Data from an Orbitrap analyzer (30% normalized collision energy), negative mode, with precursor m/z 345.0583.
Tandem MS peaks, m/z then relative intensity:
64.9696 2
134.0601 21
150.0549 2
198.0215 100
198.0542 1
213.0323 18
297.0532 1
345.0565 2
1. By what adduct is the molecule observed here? [M-H]-
2. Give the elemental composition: C13H18N2O5S2
3. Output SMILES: CSCCC(NS(=O)(=O)c1ccc(NC(C)=O)cc1)C(=O)O
